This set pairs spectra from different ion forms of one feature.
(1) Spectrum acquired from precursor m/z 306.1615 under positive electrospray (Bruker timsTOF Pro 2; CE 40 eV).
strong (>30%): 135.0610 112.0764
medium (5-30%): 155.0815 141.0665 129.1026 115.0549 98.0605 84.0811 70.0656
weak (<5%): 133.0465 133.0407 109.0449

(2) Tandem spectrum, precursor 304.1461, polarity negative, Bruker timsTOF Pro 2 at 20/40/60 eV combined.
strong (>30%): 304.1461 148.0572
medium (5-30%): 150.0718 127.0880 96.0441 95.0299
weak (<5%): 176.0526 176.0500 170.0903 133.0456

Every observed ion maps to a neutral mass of 305.1542 from 306.1615 as [M+H]+; 305.1534 from 304.1461 as [M-H]-.
1. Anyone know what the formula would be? C16H20FN3O2
2. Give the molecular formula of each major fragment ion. from the [M+H]+ precursor, 141.0665 C6H9N2O2+; 135.0610 C9H8F+; 129.1026 C6H13N2O+; 112.0764 C6H10NO+; 98.0605 C5H8NO+
3. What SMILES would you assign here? CN1CC(NC(=O)NC2CCc3ccc(F)cc32)CCC1=O
4. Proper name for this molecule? 3-(6-fluoro-2,3-dihydro-1H-inden-1-yl)-1-(1-methyl-6-oxopiperidin-3-yl)urea
